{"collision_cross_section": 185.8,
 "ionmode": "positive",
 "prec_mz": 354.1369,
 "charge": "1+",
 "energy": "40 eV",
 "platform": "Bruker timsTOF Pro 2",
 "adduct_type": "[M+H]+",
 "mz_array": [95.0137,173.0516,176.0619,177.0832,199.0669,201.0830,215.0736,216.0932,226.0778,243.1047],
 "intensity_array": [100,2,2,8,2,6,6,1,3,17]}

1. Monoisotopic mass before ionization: 353.1288
2. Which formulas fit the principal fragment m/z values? 243.1047 C13H12FN4+, 201.0830 C12H10FN2+, 95.0137 C5H3O2+
3. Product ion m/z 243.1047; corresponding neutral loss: C5H5NO2
4. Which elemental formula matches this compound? C18H16FN5O2
5. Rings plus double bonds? 13
6. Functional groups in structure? amide, nitrile, benzene ring, furan, pyrazole, aryl fluoride
7. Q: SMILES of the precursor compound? N#Cc1c(CCCNC(=O)c2ccoc2)nn(-c2ccc(F)cc2)c1N
